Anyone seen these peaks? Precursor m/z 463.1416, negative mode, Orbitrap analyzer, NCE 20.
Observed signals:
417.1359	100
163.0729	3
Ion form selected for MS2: [M+HCOO]-. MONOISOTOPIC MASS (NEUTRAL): 418.1433. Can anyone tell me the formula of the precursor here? C19H21ClFN8O3-. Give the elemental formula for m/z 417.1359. C18H19ClFN8O-. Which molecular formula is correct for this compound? C18H20ClFN8O. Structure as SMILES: CCn1nnc2c(N3CCN(CC(=O)Nc4ccc(F)c(Cl)c4)CC3)ncnc21.
